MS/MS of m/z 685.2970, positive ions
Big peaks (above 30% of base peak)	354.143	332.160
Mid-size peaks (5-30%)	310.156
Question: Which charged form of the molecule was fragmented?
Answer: [2M+Na]+
Question: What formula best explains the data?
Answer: C17H21N3O4
Question: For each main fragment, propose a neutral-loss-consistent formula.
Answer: 354.143 C17H21N3NaO4+
Question: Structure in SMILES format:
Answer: c1c(OC)cccc1C1CC(C)CN1C(=O)Cn1nc(C)oc1=O
Question: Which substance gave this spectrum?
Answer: 3-{2-[2-(3-methoxyphenyl)-4-methylpyrrolidin-1-yl]-2-oxoethyl}-5-methyl-2,3-dihydro-1,3,4-oxadiazol-2-one
Question: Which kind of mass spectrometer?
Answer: Bruker timsTOF Pro 2
Question: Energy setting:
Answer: 20/40/60 eV combined
Question: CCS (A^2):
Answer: 243.0
